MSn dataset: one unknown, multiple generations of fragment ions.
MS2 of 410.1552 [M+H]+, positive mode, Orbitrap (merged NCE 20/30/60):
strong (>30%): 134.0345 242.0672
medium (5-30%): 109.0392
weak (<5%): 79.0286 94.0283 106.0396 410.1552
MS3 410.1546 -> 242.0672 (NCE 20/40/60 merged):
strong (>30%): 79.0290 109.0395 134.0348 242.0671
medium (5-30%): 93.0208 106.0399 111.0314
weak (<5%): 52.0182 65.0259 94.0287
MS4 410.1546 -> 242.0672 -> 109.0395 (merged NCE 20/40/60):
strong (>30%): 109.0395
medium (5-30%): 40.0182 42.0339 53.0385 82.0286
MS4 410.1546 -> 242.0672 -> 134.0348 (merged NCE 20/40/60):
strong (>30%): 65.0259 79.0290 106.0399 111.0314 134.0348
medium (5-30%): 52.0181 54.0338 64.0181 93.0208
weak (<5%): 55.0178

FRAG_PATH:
C17H19F3N7O2+ -(C6H11F3N2)-> C11H8N5O2+ -(C6H3N3O)-> C5H5N2O+
C17H19F3N7O2+ -(C6H11F3N2)-> C11H8N5O2+ -(C5H4N2O)-> C6H4N3O+
FORMULA	C17H18F3N7O2
SMILES	Cc1c(C(=O)N2CCN(CC(F)(F)F)CC2)cnn1-c1nn2cccc2c(=O)[nH]1
